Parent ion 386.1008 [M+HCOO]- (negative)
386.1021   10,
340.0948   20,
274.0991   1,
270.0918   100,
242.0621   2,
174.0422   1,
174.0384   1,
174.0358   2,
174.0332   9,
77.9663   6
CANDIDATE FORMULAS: C14H22ClF2NO2S (-0.5 ppm), C12H18F3N3O3S (+1.5 ppm), C8H17F5N5O2P (-4.1 ppm), C9H16F5N3O5 (+4.6 ppm), C9H20Cl2F3N5O (+8.5 ppm); 77 CHNOPSFCl formulas within 10 ppm
FORMULA: C12H18F3N3O3S
SMILES: CCn1cc(S(=O)(=O)N2CCC(C(O)C(F)(F)F)CC2)cn1
INSTRUMENT: Bruker timsTOF Pro 2
COLLISION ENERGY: 20/40/60 eV combined
CCS: 173.9
